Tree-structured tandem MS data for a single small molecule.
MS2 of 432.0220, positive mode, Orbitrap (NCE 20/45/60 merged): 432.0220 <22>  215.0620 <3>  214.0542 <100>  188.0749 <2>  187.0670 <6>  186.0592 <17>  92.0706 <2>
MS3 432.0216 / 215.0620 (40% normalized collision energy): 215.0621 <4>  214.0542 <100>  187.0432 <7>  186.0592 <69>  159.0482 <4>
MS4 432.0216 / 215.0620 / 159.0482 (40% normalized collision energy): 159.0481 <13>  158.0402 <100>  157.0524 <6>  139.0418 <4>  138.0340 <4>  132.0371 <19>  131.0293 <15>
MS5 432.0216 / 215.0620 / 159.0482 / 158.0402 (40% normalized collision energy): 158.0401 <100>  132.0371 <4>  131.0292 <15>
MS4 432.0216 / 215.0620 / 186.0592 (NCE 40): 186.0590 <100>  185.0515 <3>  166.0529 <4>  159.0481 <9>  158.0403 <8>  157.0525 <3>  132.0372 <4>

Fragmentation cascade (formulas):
C15H16FIN3O3+, minus C3H8INO2 gives C12H8FN2O+, minus CHO gives C11H7FN2+
1. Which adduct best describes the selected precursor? [M+H]+
2. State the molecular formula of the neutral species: C15H15FIN3O3
3. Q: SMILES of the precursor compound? O=C(NCC(O)CO)c1ccncc1Nc1ccc(I)cc1F
4. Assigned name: Pimasertib
